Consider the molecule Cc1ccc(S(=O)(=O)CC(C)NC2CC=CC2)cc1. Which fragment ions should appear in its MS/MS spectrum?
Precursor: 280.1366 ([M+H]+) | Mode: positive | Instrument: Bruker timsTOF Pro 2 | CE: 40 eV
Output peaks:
65.0388 51
67.0545 145
78.9852 31
91.0549 999
105.0701 28
110.0971 100
139.0219 91
155.0169 176
171.0486 49
CCS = 164.9
